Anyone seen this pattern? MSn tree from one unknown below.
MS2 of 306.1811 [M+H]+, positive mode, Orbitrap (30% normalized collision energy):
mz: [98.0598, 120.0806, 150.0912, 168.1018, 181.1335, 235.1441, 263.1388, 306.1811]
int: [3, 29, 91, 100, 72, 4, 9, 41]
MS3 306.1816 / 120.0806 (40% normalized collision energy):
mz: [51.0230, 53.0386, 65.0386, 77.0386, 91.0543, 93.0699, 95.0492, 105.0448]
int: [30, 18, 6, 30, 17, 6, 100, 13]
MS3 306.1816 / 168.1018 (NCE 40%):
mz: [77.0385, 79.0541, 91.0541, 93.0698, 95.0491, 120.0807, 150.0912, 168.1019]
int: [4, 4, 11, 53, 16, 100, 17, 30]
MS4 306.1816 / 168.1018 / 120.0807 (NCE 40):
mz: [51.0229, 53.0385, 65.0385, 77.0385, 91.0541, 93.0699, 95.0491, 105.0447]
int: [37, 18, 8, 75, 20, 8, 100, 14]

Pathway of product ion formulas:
C16H24N3O3+, minus C8H14N2O3 gives C8H10N+
Question: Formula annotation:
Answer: C16H23N3O3
Question: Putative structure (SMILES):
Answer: COc1c(C)cnc(CN(C)C(=O)C2CC(=O)N(C)C2)c1C
